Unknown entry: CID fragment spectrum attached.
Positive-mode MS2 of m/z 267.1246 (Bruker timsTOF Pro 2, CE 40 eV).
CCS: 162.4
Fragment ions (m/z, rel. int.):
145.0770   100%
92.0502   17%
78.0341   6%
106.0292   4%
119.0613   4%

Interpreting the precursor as [M+H]+ gives M = 267.1246 - 1.0073, i.e. 266.1173 Da.
Mass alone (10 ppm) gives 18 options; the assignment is C15H14N4O, error +2.1 ppm, RDBE 11.
Interpretation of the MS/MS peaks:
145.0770 C9H9N2+, loss of C6H6N2O
119.0613 C7H7N2+, loss of C8H8N2O
106.0292 C6H4NO+, loss of C9H11N3
78.0341 C5H4N+, loss of C10H11N3O
Record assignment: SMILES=CC(NC(=O)c1ccccn1)c1nc2ccccc2[nH]1; formula=C15H14N4O
